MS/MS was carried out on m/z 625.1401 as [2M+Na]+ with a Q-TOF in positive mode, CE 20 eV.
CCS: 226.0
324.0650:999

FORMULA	C13H13F2NO5
